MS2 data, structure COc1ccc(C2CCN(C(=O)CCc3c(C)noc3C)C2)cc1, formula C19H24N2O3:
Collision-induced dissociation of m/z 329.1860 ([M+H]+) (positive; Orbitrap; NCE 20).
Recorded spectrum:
strong (>30%): 178.1227 [C11H16NO+] 329.1860 [C19H25N2O3+]
medium (5-30%): 110.0601 [C6H8NO+] 152.0706 [C8H10NO2+] 161.0961 [C11H13O+] 288.1597
weak (<5%): 70.0651 [C4H8N+] 139.0864 [C7H11N2O+] 169.0973 [C8H13N2O2+] 192.1132
